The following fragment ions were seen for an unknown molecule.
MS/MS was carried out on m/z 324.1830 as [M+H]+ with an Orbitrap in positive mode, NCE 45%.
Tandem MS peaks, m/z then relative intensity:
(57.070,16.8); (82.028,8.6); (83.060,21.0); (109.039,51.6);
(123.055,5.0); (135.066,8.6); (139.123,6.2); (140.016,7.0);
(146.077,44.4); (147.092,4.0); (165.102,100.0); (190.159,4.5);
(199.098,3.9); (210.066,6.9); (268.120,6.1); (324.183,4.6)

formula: C18H21N5O
smiles: Cn1cc(C(=O)Nc2cccc(-c3cn[nH]c3)c2)c(C(C)(C)C)n1
